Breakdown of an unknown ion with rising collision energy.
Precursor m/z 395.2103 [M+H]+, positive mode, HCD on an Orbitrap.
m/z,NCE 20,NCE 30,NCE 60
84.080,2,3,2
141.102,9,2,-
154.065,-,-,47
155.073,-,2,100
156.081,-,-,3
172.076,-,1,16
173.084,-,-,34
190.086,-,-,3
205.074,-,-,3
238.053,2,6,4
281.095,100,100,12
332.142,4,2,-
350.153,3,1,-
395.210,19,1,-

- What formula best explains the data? C19H30N4O3S
- Report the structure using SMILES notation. CNC1CCCN(C(=O)c2cc(S(=O)(=O)N(C)C)ccc2N2CCCC2)C1
